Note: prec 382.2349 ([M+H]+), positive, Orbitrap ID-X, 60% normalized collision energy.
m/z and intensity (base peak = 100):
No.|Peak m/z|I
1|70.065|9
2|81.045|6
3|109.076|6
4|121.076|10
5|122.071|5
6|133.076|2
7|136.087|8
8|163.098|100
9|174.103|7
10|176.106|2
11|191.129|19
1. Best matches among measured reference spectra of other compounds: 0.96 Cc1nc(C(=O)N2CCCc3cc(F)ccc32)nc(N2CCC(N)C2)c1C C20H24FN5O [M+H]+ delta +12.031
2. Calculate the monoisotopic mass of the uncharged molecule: 381.2277
3. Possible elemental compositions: C20H27N7O (-0.2 ppm), C18H36ClNO5 (-1.5 ppm), C19H31F4NO2 (-3.9 ppm); 19 CHNOPSFCl formulas within 5 ppm
4. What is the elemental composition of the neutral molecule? C20H27N7O
5. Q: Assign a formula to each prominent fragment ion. 191.129 C10H15N4+, 163.098 C8H11N4+, 136.087 C7H10N3+, 121.076 C7H9N2+, 70.065 C4H8N+
6. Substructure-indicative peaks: 70.065 = pyrrolinium (proline/pyrrolidine immonium)
7. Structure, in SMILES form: Cc1nc(C(=O)N2CCn3nc(C4CC4)cc3C2)nc(N2CCC(N)C2)c1C
